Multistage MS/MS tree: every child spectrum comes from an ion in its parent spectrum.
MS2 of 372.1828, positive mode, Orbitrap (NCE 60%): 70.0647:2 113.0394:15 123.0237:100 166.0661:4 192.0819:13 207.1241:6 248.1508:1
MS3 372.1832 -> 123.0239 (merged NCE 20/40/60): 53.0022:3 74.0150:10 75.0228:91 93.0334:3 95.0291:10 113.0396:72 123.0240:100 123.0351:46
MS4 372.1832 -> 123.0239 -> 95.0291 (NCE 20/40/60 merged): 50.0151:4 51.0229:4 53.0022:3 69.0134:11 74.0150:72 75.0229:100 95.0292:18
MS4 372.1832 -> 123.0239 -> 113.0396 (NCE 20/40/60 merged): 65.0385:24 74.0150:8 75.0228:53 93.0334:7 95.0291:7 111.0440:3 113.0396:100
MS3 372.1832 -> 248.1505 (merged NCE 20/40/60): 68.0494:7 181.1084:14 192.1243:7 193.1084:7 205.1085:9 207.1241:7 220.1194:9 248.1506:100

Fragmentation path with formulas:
C19H23FN5O2+ -(C12H19N5O)-> C7H4FO+ -(CO)-> C6H4F+
C19H23FN5O2+ -(C7H5FO)-> C12H18N5O+
adduct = [M+H]+
formula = C19H22FN5O2
smiles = O=C(c1cccc(F)c1)N1CCN(c2cc(N3CCOCC3)ncn2)CC1
